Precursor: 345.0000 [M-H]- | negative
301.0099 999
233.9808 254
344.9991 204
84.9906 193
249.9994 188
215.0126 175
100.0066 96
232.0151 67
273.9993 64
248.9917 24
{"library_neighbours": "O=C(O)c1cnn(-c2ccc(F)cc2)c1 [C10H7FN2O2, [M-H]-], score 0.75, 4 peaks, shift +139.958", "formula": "C12H6ClF3N4O3", "fragments": "301.0099 C11H5ClF3N4O-, 233.9808 C8H2ClF3N2O-, 215.0126 C10H4ClN4-, 84.9906 CF3O-", "class": "Organoheterocyclic compounds > Benzimidazoles", "smiles": "c1nn(-c2nc3cc(OC(F)(F)F)c(Cl)cc3[nH]2)cc1C(=O)O", "instrument": "Orbitrap ID-X", "collision_energy": "NCE 30%"}
